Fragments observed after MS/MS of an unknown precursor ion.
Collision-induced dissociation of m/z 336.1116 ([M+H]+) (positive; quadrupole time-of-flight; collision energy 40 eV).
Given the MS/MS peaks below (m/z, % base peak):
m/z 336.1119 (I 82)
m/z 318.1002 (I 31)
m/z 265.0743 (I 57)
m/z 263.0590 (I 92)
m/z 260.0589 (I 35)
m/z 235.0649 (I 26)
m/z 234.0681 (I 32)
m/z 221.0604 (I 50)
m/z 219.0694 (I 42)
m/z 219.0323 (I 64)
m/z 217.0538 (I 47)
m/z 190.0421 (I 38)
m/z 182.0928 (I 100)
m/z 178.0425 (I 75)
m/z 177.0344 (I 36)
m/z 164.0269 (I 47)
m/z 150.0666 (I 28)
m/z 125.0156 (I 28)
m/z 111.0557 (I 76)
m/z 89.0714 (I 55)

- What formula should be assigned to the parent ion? C16H19ClN3O3+
- Annotate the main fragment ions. 318.1002 C16H17ClN3O2+, 260.0589 C13H11ClN3O+, 182.0928 C8H12N3O2+, 178.0425 C10H9ClN+, 164.0269 C9H7ClN+, 150.0666 C7H8N3O+, 125.0156 C7H6Cl+, 111.0557 C5H7N2O+
- What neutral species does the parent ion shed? H2O (water) to 318.1002
- Which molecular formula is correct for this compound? C16H18ClN3O3
- RDB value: 9
- Please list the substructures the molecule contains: phenol, methoxy, aniline nitrogen, benzene ring, morpholine, pyrimidine, aryl chloride
- Enter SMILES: COCc1nc(O)cc(N2CCOC(c3ccc(Cl)cc3)C2)n1
